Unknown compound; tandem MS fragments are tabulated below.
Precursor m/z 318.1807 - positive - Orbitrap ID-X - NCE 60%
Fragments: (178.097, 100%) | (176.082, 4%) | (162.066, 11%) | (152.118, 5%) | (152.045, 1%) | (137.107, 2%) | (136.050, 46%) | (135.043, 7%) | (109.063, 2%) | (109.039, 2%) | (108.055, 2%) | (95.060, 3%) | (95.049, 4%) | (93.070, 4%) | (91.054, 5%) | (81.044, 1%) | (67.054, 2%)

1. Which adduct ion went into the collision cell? [M+H]+
2. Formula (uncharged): C17H23N3O3
3. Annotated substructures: carboxylic acid, amide, pyrimidine
4. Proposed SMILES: CC(C)Cc1ncc(NC(=O)C2(C(=O)O)CC3(CCC3)C2)cn1
